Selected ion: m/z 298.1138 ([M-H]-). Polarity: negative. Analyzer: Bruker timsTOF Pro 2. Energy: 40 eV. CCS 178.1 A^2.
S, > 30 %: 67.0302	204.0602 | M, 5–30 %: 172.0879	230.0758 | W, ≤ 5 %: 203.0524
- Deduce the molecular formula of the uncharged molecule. C15H17N5S
- Annotate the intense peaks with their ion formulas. 230.0758 C12H12N3S-; 204.0602 C10H10N3S-; 172.0879 C10H10N3-; 67.0302 C3H3N2-
- Inferred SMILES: CCc1ccc(-c2nnc(SCCn3ccnc3)[nH]2)cc1
